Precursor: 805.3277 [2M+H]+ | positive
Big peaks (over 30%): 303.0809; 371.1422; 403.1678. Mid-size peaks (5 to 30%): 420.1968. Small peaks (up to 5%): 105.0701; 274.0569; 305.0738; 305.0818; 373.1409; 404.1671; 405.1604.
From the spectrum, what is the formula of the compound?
C21H26N2O4S
Annotate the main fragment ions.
371.1422 C20H23N2O3S+, 105.0701 C8H9+
Structure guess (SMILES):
COCc1cccc(CNC(=O)c2cccc(S(=O)(=O)NC3CCCC3)c2)c1
State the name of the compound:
3-(cyclopentylsulfamoyl)-N-{[3-(methoxymethyl)phenyl]methyl}benzamide
Which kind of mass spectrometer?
Bruker timsTOF Pro 2
Which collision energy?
20/40/60 eV combined
CCS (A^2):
277.6
